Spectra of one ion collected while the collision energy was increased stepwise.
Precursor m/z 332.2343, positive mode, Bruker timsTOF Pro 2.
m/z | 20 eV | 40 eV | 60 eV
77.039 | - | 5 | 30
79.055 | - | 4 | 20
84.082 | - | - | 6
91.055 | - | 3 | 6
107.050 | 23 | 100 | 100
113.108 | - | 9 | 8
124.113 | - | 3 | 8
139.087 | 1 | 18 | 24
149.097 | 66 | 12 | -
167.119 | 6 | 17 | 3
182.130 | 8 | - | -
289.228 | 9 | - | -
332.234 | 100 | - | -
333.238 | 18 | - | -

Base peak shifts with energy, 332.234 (C19H30N3O2+) first, then 107.050 (C7H7O+) at the top of the ramp.
What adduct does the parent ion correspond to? [M+H]+. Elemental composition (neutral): C19H29N3O2. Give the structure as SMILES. CC(C)Oc1ccccc1CNC(=O)N1CCC(N2CCCC2)C1.
